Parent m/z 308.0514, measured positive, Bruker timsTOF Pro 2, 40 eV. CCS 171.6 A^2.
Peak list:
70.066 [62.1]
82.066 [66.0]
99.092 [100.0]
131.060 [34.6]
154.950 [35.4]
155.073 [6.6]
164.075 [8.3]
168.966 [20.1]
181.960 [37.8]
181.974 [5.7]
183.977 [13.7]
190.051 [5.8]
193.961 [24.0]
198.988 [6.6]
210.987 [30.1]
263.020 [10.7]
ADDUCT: [M+H]+
NEUTRAL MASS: 307.0433
PRECURSOR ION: C12H15BrN5+
FRAGMENTS: 154.950 C6H4Br+; 82.066 C5H8N+; 70.066 C4H8N+
DIAGNOSTIC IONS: 70.066 = pyrrolinium (proline/pyrrolidine immonium)
FORMULA: C12H14BrN5
RDBE: 8
GROUPS: secondary amine, benzene ring, pyrrolidine, aryl bromide
SMILES: Brc1ccc(-c2nnn(CC3CCNC3)n2)cc1
